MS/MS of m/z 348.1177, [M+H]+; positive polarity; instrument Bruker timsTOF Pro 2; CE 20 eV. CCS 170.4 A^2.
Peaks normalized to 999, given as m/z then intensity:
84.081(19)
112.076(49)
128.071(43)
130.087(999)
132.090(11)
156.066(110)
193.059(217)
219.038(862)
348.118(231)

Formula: C14H16F3N3O4
Groups: carboxylic acid; urea; pyridine; piperidine; trifluoromethyl
Smiles: O=C(O)C1CCCN(C(=O)Nc2cccn(CC(F)(F)F)c2=O)C1
